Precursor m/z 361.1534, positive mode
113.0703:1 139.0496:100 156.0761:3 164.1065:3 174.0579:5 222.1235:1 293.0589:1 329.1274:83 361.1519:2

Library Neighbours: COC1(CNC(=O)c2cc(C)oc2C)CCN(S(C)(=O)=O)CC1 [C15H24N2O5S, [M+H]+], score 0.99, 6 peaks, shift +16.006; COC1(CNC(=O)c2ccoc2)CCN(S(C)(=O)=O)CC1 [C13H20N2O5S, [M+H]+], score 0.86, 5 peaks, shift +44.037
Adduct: [M+H]+
Formula: C14H24N4O5S
Fragments: 329.1274 C13H21N4O4S+; 174.0579 C7H12NO2S+; 139.0496 C6H7N2O2+
Groups: amide; methoxy; sulfonamide; piperidine; pyrazole
Smiles: c1c(C(=O)NCC2(OC)CCN(S(C)(=O)=O)CC2)c(OC)nn1C
Instrument: Orbitrap ID-X
Collision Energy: NCE 20%
